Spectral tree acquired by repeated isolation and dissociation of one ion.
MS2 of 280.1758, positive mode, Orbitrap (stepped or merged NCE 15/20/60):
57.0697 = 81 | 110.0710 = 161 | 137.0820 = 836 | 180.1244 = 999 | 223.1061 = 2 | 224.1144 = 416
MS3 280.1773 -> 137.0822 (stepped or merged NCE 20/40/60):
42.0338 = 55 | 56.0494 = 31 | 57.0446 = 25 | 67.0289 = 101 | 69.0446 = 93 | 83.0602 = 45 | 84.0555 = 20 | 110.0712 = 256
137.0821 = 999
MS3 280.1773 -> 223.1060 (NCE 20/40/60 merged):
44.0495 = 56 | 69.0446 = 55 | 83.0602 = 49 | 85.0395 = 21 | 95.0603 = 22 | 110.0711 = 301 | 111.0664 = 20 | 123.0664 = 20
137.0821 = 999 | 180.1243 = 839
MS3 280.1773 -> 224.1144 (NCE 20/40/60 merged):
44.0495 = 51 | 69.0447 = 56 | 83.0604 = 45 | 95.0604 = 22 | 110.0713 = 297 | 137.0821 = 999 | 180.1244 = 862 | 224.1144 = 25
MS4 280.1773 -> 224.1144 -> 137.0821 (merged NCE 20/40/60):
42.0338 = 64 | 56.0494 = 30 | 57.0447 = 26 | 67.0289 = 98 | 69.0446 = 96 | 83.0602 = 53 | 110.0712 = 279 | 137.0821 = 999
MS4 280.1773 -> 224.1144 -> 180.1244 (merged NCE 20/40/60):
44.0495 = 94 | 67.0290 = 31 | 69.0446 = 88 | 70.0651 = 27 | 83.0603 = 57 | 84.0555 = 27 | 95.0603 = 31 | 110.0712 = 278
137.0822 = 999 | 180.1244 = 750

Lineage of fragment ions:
C13H22N5O2+ -(C7H13NO2)-> C6H9N4+
C13H22N5O2+ -(C4H9)-> C9H13N5O2+
C13H22N5O2+ -(C4H8)-> C9H14N5O2+ -(C3H5NO2)-> C6H9N4+
C13H22N5O2+ -(C4H8)-> C9H14N5O2+ -(CO2)-> C8H14N5+
1. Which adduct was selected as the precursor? [M+H]+
2. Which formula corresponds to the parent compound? C13H21N5O2
3. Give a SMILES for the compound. CC(C)(C)OC(=O)N1CCN(c2ncc(N)cn2)CC1
